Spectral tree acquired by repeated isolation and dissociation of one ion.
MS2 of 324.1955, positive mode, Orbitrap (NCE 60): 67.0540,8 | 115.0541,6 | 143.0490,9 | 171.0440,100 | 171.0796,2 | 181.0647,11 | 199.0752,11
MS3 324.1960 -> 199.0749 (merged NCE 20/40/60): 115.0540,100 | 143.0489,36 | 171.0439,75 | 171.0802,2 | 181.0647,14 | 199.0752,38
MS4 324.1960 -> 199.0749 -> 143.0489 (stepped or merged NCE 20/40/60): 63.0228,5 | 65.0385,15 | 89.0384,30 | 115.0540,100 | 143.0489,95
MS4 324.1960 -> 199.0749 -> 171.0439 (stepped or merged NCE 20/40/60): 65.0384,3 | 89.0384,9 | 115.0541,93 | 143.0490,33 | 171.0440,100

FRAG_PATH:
C21H26NO2+ -(C8H15N)-> C13H11O2+ -(C3H4O)-> C10H7O+
C21H26NO2+ -(C8H15N)-> C13H11O2+ -(C2H4)-> C11H7O2+
Adduct	[M+H]+
Formula	C21H25NO2
Smiles	CCOc1ccc2ccccc2c1C(=O)NCCC1=CCCCC1
